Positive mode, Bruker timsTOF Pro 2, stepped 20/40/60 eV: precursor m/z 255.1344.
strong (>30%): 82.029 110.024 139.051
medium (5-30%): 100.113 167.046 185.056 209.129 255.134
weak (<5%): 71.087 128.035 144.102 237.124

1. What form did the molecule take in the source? [M+H]+
2. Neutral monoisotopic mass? 254.1267
3. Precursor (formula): C12H19N2O4+
4. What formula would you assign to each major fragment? 209.129 C11H17N2O2+, 185.056 C7H9N2O4+, 167.046 C7H7N2O3+, 139.051 C6H7N2O2+, 110.024 C5H4NO2+, 100.113 C6H14N+, 82.029 C4H4NO+
5. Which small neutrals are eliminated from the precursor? CH2O2 (formic acid (or H2O + CO)) to 209.129
6. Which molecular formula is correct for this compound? C12H18N2O4
7. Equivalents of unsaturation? 5
8. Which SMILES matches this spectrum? Cc1ncoc1C(=O)N(CC(=O)O)CC(C)(C)C
